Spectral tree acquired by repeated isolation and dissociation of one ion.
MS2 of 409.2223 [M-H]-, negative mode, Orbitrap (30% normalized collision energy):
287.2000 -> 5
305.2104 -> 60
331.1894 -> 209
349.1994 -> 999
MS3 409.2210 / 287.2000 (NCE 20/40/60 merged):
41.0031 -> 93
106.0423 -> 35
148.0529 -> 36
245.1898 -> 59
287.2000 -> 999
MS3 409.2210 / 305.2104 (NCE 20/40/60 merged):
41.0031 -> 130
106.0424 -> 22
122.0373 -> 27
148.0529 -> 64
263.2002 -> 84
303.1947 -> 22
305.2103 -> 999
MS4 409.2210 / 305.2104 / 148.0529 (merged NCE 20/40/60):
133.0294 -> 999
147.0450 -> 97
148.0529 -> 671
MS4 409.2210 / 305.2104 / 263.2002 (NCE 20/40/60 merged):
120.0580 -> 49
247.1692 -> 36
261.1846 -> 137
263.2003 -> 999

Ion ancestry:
C22H33O7-, minus C3H6O5 gives C19H27O2-
C22H33O7-, minus C3H4O4 gives C19H29O3-, minus C10H21O gives C9H8O2-
C22H33O7-, minus C3H4O4 gives C19H29O3-, minus C2H2O gives C17H27O2-
Formula: C22H34O7
Smiles: CC(=O)OC(CCCCCCCCCC(C)O)Cc1cc(O)cc(O)c1C(=O)O
Name: 2-[(2R,12S)-2-acetyloxy-12-hydroxytridecyl]-4,6-dihydroxybenzoic acid
Reported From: Ononis viscosa
